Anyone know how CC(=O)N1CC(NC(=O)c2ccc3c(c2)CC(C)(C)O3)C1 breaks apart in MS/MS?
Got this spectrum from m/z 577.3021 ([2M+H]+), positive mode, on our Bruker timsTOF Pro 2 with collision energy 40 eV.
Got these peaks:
m/z: 289.155,175.076,116.071,230.118,247.145,248.128
INTENSITY: 100,13,11,10,4,3
